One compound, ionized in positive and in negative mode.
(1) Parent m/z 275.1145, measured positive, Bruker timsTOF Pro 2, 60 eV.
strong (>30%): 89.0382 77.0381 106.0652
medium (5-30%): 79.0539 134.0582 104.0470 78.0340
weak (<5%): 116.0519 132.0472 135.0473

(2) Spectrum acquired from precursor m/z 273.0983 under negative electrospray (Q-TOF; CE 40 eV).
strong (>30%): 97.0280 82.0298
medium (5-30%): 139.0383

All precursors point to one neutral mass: 274.1072 from 275.1145 as [M+H]+, 274.1056 from 273.0983 as [M-H]-.
State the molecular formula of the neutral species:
C13H14N4O3
Interpreted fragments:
from the [M+H]+ precursor, 116.0519 C8H6N+, 106.0652 C7H8N+, 89.0382 C7H5+, 79.0539 C6H7+, 77.0381 C6H5+
What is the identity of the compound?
3-({[(5-methyl-1,2-oxazol-3-yl)carbamoyl]amino}methyl)benzamide
Suggested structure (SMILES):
Cc1cc(NC(=O)NCc2cccc(C(N)=O)c2)no1
